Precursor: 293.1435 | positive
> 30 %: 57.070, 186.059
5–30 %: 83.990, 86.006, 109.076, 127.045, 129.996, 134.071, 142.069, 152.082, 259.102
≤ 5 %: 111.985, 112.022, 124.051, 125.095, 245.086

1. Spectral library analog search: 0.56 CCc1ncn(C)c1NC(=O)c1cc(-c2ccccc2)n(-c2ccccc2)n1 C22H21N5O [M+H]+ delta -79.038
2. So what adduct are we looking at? [M+H]+
3. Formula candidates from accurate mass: C14H20N4OS (+1.5 ppm), C9H15F3N8 (-3.3 ppm), C12H22FN2O3P (+3.5 ppm), C19H17FN2 (-4.6 ppm); 12 CHNOPSFCl formulas within 5 ppm
4. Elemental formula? C14H20N4OS
5. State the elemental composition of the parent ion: C14H21N4OS+
6. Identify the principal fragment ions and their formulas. 259.102 C13H15N4S+, 152.082 C7H10N3O+, 142.069 C7H12NS+, 134.071 C7H8N3+, 127.045 C6H9NS+, 109.076 C6H9N2+, 86.006 C3H4NS+, 57.070 C4H9+
7. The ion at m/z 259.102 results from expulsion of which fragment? CH6O
8. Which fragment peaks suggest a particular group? 57.070 = butyl cation
9. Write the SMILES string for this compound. CCc1nn(C)cc1NC(=O)c1csc(C(C)(C)C)n1
10. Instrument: Orbitrap ID-X
11. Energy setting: NCE 60%
